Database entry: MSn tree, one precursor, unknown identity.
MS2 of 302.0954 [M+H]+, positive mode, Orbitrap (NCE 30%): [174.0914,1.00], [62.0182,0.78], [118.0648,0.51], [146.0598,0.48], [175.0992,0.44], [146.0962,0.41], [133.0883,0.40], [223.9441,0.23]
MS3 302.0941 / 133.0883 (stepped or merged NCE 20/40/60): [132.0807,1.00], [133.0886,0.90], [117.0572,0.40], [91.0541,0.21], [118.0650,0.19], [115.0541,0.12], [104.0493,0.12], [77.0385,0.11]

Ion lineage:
C17H17ClNO2+, minus C8H6ClO2 gives C9H11N+
{"formula": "C17H16ClNO2", "smiles": "O=C(COc1ccccc1Cl)N1CCCc2ccccc21"}
